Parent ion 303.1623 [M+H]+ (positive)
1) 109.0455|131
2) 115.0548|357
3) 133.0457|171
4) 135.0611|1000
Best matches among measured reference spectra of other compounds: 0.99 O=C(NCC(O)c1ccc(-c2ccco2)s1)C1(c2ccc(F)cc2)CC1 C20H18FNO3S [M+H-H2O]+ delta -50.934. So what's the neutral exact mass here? 302.1543. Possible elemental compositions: C16H19FN4O (+2.4 ppm), C13H25F3O2S (+7.6 ppm), C10H24ClFN4O3 (+9.7 ppm); 23 CHNOPSFCl formulas within 10 ppm. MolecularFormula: C16H19FN4O. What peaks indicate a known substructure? 109.0455 = fluorobenzyl. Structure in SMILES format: OC1(Cn2ccnn2)CCN(CC=Cc2ccc(F)cc2)C1. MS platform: Bruker timsTOF Pro 2. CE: 40 eV. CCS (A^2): 175.1.
